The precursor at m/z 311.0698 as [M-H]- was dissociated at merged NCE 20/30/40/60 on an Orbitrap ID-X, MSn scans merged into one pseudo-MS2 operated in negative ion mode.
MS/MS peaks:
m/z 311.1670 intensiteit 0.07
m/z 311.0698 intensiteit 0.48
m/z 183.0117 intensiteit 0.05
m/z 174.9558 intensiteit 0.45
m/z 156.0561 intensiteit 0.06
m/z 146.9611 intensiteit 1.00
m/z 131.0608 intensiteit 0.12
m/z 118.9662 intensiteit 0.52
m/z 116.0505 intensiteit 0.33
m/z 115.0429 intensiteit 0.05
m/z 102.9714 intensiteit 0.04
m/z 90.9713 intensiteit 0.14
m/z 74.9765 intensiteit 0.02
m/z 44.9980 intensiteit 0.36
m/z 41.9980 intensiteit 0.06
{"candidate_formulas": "C16H12F4O2 (-0.9 ppm), C15H17ClO5 (+2.0 ppm), C16H13ClN4O (-2.3 ppm), C19H11F3O (+2.8 ppm), C13H16N2O5S (-2.9 ppm); 35 CHNOPSFCl formulas within 5 ppm", "formula": "C16H13ClN4O", "rdbe": "12", "smiles": "Clc1ccccc1C=NNC(=O)c1c(C)nc2ccccn12"}
